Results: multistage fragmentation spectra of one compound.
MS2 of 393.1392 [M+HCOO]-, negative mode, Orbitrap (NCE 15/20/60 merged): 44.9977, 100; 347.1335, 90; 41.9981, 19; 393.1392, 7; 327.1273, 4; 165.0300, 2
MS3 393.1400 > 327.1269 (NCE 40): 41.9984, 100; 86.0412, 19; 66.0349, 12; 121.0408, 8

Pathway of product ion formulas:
C15H20F3N4O5- -(CH3FO2)-> C14H17F2N4O3-
Provide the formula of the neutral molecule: C14H19F3N4O3. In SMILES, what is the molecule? c1(C(N)=O)ccc(CNC(=O)N2CCN(CC(F)(F)F)C(C)C2)o1. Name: N-[(5-carbamoylfuran-2-yl)methyl]-3-methyl-4-(2,2,2-trifluoroethyl)piperazine-1-carboxamide.
